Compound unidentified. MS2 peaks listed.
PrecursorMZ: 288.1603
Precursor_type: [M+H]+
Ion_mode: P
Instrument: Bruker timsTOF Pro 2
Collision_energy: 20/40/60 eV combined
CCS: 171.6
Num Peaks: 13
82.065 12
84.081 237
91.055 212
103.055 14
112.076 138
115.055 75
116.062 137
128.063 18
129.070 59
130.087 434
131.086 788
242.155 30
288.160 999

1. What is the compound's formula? C17H21NO3
2. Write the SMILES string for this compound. CC1(C(=O)O)CCN(C(=O)Cc2ccc3c(c2)CCC3)C1
